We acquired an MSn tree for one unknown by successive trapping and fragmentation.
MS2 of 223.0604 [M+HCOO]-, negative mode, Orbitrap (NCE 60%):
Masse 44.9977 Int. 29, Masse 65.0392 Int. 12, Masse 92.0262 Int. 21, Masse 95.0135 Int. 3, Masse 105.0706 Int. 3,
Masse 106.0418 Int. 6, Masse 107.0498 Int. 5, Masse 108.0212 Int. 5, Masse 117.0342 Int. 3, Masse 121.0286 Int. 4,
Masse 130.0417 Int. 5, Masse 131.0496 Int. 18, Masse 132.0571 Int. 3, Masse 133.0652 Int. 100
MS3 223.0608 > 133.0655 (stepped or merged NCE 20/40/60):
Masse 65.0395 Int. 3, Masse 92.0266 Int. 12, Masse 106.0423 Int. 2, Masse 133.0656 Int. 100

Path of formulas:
C11H11O5- -(C2H2O4)-> C9H9O-
Question: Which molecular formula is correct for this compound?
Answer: C10H10O3
Question: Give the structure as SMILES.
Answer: c1(C2CC2C(=O)O)cccc(O)c1
Question: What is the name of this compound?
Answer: 2-(3-hydroxyphenyl)cyclopropane-1-carboxylic acid
